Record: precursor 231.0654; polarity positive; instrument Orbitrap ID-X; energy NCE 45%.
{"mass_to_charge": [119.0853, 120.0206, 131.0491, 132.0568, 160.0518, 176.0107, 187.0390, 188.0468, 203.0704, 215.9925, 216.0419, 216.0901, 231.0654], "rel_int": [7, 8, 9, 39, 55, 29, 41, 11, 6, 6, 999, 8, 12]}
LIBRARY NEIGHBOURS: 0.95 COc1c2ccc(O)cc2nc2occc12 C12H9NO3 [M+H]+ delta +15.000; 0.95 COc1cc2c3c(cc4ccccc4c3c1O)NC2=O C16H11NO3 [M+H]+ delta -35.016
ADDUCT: [M+H]+
NEUTRAL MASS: 230.0579
FORMULA: C13H10O4
FRAGMENTS: 216.0419 C12H8O4+; 187.0390 C11H7O3+
CLASS: Organoheterocyclic compounds > Benzopyrans > 1-benzopyrans
NP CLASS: Polyketides / Chromanes / Chromones
SMILES: COc1c2ccoc2cc2oc(C)cc(=O)c12
NAME: Visnagin
MAIN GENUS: Ammi
